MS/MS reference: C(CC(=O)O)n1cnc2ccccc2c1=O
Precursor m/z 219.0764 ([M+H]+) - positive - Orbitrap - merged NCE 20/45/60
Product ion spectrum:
strong (>30%): 147.055 219.076
medium (5-30%): 92.049 104.049 120.044 130.028
weak (<5%): 73.028 95.049 129.044 159.007
